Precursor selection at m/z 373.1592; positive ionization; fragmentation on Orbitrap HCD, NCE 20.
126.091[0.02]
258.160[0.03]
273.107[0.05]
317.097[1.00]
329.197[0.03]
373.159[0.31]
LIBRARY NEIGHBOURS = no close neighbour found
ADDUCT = [M+H]+
NEUTRAL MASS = 372.1522
FORMULA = C15H19F3N6O2
PRECURSOR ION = C15H20F3N6O2+
NEUTRAL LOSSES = C4H8 (butene) to 317.097, C5H8O2 (a Boc group, as isobutene + CO2) to 273.107
SMILES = CC(C)(C)OC(=O)N1CCN(c2ccc3nnc(C(F)(F)F)n3n2)CC1
